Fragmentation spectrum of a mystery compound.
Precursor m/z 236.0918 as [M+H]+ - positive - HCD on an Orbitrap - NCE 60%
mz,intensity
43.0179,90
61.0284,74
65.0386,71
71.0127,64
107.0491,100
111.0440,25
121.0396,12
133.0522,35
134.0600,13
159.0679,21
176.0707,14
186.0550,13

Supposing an [M+H]+ ion, M works out to 236.0918 - 1.0073 = 235.0845 Da.
Entry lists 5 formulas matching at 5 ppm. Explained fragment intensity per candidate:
C12H13NO4 +0.3 ppm, 95%
C7H14ClN5O2 +3.9 ppm, 64%
C9H14FNO5 -4.6 ppm, 61%
C6H14N5O3P +4.7 ppm, 95%
Tied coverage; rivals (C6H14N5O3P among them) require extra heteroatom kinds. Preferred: C12H13NO4, +0.3 ppm, RDBE 7.
Main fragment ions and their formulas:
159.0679 C10H9NO+, loss of C2H5O3
133.0522 C8H7NO+, loss of C4H7O3
111.0440 C6H7O2+, loss of C6H7NO2
71.0127 C3H3O2+, loss of C9H11NO2
65.0386 C5H5+, loss of C7H9NO4
61.0284 C2H5O2+, loss of C10H9NO2
43.0179 C2H3O+, loss of C10H11NO3
Candidate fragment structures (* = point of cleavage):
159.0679 *CC1CC(c2ccc(*)cc2)=NO1
133.0522 *CC(=N*)c1ccc(O)cc1
71.0127 *CC(=O)OC
61.0284 *C(=O)OC
Thus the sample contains 3-(4-HYDROXYPHENYL)-4,5-DIHYDRO-5-ISOXAZOLE-ACETIC ACID METHYL ESTER (C12H13NO4), drawn as COC(=O)CC1CC(c2ccc(O)cc2)=NO1.
